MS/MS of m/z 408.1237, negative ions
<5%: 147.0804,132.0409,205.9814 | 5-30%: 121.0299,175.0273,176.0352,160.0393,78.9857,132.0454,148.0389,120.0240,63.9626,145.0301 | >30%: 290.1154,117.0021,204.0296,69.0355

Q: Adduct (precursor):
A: [M-H]-
Q: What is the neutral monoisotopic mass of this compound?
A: 409.1308
Q: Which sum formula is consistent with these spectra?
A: C18H23N3O6S
Q: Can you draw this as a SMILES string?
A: O=C(NCC(=O)N1CCN(C2CCS(=O)(=O)C2)CC1)c1ccc2c(c1)OCO2
Q: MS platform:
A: Bruker timsTOF Pro 2
Q: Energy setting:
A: 40 eV
Q: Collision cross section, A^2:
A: 192.7
